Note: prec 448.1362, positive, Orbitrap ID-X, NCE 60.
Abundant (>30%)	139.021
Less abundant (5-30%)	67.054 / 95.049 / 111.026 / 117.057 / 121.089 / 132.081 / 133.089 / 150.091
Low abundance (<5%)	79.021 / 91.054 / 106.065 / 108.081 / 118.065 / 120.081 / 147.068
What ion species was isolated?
[M+H]+
Candidate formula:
C21H25N3O4S2
Can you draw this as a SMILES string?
Cc1ccc(S(=O)(=O)N(C)c2c(C)ccc(S(=O)(=O)n3nc(C)cc3C)c2C)cc1
